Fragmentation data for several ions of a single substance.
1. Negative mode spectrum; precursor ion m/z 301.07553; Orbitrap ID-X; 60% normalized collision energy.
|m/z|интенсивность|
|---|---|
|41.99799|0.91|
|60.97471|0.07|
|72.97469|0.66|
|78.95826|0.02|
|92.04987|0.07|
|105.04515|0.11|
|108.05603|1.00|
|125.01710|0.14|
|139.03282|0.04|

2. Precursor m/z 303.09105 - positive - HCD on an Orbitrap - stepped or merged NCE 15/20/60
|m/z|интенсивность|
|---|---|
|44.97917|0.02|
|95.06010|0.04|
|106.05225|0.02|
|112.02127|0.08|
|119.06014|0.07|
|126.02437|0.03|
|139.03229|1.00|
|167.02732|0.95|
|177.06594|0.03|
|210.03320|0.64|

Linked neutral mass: 302.0828 from 301.07553 as [M-H]-, 302.0838 from 303.09105 as [M+H]+
FORMULA	C14H14N4O2S
FRAGMENTS	from the [M-H]- precursor, 125.01710 C5H5N2S-, 105.04515 C6H5N2-, 92.04987 C6H6N-, 72.97469 C2HOS-, 41.99799 CNO-
SMILES	Cc1ccc(SCC(=O)NC(=O)Nc2ccccc2)nn1
